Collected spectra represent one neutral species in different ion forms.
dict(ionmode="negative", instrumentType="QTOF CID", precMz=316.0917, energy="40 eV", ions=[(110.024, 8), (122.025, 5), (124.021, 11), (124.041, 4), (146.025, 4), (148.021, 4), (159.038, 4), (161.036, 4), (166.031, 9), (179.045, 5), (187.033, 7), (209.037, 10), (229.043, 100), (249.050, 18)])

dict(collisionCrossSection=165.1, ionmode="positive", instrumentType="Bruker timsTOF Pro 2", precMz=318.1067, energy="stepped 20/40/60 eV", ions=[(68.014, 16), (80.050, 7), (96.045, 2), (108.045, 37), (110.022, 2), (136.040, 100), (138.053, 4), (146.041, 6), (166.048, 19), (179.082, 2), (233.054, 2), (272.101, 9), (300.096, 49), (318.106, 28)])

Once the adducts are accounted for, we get 317.0990 from 316.0917 as [M-H]-; 317.0994 from 318.1067 as [M+H]+.
Formula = C13H14F3N3O3
Fragments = from the [M-H]- precursor, 187.033 C7H5F2N2O2-, 179.045 C6H6F3N2O-, 124.021 C6H3FNO-, 122.025 C6H4NO2-, 110.024 C5H4NO2-
Smiles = O=C(NC1CCN(CC(F)(F)F)C1=O)c1conc1C1CC1
